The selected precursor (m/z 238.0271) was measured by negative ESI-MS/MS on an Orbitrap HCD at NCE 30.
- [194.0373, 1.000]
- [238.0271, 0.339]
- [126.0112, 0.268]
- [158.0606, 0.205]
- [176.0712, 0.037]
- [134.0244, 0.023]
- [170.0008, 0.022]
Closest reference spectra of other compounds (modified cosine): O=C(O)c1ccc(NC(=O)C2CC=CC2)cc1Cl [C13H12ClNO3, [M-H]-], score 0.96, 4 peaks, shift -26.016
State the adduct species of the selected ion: [M-H]-
Possible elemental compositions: C10H10NO4P (-1.5 ppm), C11H10ClNO3 (-2.3 ppm), C5H10F4NO3P (+3.9 ppm); 10 CHNOPSFCl formulas within 5 ppm
Neutral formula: C11H10ClNO3
What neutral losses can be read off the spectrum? CO2 (carbon dioxide) to 194.0373
Q: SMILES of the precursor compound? O=C(O)c1ccc(NC(=O)C2CC2)cc1Cl
